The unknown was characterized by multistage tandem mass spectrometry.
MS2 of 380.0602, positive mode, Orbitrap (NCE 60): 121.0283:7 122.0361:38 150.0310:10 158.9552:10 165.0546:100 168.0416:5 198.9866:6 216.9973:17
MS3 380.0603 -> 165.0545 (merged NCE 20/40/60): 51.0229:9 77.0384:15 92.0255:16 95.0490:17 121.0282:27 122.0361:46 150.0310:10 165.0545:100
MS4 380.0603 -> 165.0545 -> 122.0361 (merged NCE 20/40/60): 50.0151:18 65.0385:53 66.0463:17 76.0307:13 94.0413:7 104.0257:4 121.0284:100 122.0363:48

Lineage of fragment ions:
C16H19BrN3O3+ -(C7H10BrN3)-> C9H9O3+ -(C2H3O)-> C7H6O2+
1. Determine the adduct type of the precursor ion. [M+H]+
2. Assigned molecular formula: C16H18BrN3O3
3. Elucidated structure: COc1cccc(C(=O)N2CC(Cn3cc(Br)cn3)C2)c1OC
